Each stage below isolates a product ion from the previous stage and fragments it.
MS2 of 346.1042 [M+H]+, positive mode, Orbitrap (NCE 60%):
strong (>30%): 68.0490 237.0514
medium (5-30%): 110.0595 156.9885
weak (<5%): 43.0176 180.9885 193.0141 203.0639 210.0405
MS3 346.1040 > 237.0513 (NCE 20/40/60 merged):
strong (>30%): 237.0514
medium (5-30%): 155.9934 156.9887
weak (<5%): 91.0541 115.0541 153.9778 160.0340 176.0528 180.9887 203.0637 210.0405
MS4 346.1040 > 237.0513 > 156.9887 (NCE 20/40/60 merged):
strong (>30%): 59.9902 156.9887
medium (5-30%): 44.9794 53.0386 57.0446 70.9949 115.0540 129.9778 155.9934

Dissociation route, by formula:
C17H20N3OS2+ -(C6H7NO)-> C11H13N2S2+
FORMULA	C17H19N3OS2
SMILES	Cc1noc(C)c1CSc1ncnc2sc3c(c12)CCCCC3
